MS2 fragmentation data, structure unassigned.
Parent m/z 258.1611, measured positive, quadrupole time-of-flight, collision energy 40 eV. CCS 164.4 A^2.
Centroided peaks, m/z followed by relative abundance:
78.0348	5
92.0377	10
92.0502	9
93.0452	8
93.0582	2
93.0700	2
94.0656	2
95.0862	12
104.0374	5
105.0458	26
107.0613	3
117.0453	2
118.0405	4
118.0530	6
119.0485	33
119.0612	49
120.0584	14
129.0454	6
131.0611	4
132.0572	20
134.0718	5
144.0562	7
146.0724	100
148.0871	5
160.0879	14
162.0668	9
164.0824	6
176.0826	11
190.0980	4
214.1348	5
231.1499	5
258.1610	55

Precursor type [M+H]+; M(neutral) = 258.1611 - 1.0073 = 257.1538 Da.
9 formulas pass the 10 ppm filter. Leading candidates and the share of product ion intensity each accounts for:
C12H20FN3O2 -0.5 ppm, 24%
C13H24NO2P -2.5 ppm, 17%
C15H19N3O +3.9 ppm, 96%
C8H16FN9 +9.9 ppm, 54%
Annotation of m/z 176.0826 as C9H10N3O+ requires C15H19N3O; C8H16FN9 cannot supply it.
Taking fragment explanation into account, C15H19N3O ranks highest (+3.9 ppm; RDBE 8).
Product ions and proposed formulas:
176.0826 C9H10N3O+, loss of C6H10
160.0879 C9H10N3+, loss of C6H10O
146.0724 C8H8N3+, loss of C7H12O
132.0572 C7H6N3+, loss of C8H14O
119.0612 C7H7N2+, loss of C8H13NO
105.0458 C6H5N2+, loss of C9H15NO
95.0862 C7H11+, loss of C8H9N3O
Fragment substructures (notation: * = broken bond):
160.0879 *CCN(C*)c1ccc(C#N)nc1
105.0458 *c1ccc(C#N)nc1
95.0862 *CC1(C*)CCCC1
These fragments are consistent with 5-{7-oxa-10-azaspiro[4.6]undecan-10-yl}pyridine-2-carbonitrile, C15H19N3O (N#Cc1ccc(N2CCOCC3(CCCC3)C2)cn1).
